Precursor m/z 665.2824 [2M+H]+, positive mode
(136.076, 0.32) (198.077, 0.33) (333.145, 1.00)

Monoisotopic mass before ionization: 332.1372
Which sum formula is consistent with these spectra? C17H20N2O5
Main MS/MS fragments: 333.145 C17H21N2O5+; 198.077 C9H12NO4+; 136.076 C8H10NO+
What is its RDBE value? 9
Which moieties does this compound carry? carboxylic acid; amide; lactam; methoxy; benzene ring; pyrrolidine
Structure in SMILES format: COc1ccc(N2CC(C(=O)N3CCCC3C(=O)O)CC2=O)cc1
Common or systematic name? (2R)-1-[1-(4-methoxyphenyl)-5-oxopyrrolidine-3-carbonyl]pyrrolidine-2-carboxylic acid
MS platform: Bruker timsTOF Pro 2
Collision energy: 20/40/60 eV combined
CCS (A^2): 246.6
